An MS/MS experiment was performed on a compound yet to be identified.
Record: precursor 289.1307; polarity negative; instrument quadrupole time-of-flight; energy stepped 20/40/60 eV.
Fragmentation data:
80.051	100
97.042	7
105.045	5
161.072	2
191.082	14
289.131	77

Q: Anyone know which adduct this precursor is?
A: [M-H]-
Q: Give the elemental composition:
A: C14H18N4O3
Q: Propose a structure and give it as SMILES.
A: Cc1c[nH]cc1C(=O)NC1COCC1Oc1cnn(C)c1
